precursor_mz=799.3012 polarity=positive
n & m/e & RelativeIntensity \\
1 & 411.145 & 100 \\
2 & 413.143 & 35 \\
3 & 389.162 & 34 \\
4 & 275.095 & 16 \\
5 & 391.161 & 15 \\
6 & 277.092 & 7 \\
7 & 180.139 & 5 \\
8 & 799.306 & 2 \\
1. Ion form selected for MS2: [2M+Na]+
2. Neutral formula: C21H25ClN2O3
3. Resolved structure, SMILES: CN(CC1CCCN1C(=O)C1(C)CCC1)C(=O)c1cc2cccc(Cl)c2o1
4. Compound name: 7-chloro-N-methyl-N-{[1-(1-methylcyclobutanecarbonyl)pyrrolidin-2-yl]methyl}-1-benzofuran-2-carboxamide
5. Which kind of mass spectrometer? Bruker timsTOF Pro 2
6. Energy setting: stepped 20/40/60 eV
7. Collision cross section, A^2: 277.1
